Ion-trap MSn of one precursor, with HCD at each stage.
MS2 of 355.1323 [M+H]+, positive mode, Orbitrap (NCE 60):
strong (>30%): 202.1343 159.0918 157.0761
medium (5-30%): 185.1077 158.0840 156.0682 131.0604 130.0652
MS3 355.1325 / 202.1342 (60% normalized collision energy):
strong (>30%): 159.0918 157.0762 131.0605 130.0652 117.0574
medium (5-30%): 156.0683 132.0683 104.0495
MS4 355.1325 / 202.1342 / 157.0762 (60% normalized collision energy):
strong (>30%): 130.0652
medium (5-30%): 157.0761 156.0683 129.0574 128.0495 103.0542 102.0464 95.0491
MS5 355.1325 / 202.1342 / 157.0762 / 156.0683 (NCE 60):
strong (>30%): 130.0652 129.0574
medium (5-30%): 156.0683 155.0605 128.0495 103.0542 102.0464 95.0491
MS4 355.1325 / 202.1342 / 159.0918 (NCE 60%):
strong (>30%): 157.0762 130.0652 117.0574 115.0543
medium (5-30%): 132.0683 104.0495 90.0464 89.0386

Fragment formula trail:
C19H20ClN4O+, minus C7H4ClNO gives C12H16N3+, minus C2H7N gives C10H9N2+, minus H gives C10H8N2+
C19H20ClN4O+, minus C7H4ClNO gives C12H16N3+, minus C2H5N gives C10H11N2+
Identify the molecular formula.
C19H19ClN4O
Proposed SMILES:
O=C(Nc1ccc(Cl)cc1)N1CCN(c2cccc3[nH]ccc23)CC1
